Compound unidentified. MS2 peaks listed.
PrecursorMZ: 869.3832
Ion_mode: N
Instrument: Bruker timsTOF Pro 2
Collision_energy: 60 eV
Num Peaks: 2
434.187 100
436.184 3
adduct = [2M-H]-
neutral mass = 435.1940
fragments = 434.187 C20H28N5O4S-
formula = C20H29N5O4S
groups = amide; tertiary amine; sulfonamide; benzene ring; piperidine; piperazine; imidazole
smiles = CC1CC(C)CN(C(=O)CN2CCN(S(=O)(=O)c3ccc4[nH]c(=O)[nH]c4c3)CC2)C1
